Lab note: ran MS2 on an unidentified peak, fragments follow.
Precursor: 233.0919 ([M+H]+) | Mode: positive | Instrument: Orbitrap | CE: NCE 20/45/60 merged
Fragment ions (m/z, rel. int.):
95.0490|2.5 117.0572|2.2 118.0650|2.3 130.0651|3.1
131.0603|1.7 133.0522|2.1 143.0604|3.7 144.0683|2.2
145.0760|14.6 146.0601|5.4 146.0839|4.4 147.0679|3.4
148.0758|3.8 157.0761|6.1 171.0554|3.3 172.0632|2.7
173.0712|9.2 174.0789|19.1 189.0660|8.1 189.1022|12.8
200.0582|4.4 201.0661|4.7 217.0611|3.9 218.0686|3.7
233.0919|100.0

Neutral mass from [M+H]+: 233.0919 - 1.0073 = 232.0846 Da.
5 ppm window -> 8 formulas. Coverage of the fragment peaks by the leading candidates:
C10H14F2N2S +0.2 ppm, 13%
C12H12N2O3 -0.7 ppm, 100%
C9H16ClF3O +1.9 ppm, 0%
C7H13ClN6O +3.0 ppm, 35%
C6H13N6O2P +3.7 ppm, 72%
A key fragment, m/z 201.0661, matches C11H9N2O2+ derived from C12H12N2O3 and has no counterpart in C6H13N6O2P.
The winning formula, C12H12N2O3, shows a -0.7 ppm deviation and RDBE 8.
Reading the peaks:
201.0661 C11H9N2O2+, loss of methanol (CH4O)
200.0582 C11H8N2O2+, loss of CH5O
189.1022 C11H13N2O+, loss of carbon dioxide (CO2)
189.0660 C10H9N2O2+, loss of C2H4O
174.0789 C10H10N2O+, loss of C2H3O2
173.0712 C10H9N2O+, loss of C2H4O2
157.0761 C10H9N2+, loss of C2H4O3
146.0839 C9H10N2+, loss of C3H3O3
145.0760 C9H9N2+, loss of C3H4O3
The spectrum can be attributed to 1-(2-methoxyphenyl)-5-methyl-1H-pyrazole-4-carboxylic acid, C12H12N2O3, COc1ccccc1-n1ncc(C(=O)O)c1C.
